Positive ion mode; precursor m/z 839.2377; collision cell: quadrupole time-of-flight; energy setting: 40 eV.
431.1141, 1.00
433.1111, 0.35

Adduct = [2M+Na]+
Formula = C23H21ClN2O3
